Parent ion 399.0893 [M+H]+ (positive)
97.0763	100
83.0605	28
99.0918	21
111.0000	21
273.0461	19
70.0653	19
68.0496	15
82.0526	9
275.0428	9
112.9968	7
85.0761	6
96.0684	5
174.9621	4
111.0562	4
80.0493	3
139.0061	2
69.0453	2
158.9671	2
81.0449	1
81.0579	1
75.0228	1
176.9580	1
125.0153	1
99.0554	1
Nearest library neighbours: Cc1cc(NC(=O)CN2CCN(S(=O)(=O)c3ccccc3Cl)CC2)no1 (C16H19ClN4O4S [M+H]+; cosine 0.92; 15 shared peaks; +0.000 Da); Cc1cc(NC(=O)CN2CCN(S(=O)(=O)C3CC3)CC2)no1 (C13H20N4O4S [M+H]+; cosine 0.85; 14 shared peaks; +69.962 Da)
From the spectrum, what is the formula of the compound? C16H19ClN4O4S
Which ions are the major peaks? 273.0461 C11H14ClN2O2S+; 111.0000 C6H4Cl+; 99.0918 C5H11N2+; 97.0763 C5H9N2+; 83.0605 C4H7N2+; 82.0526 C4H6N2+; 70.0653 C4H8N+; 68.0496 C4H6N+
Substructure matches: amide; tertiary amine; sulfonamide; benzene ring; piperazine; aryl chloride
Resolved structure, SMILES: Cc1cc(NC(=O)CN2CCN(S(=O)(=O)c3ccc(Cl)cc3)CC2)no1
Instrument: Bruker timsTOF Pro 2
Collision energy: 60 eV
Collision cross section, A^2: 196.6
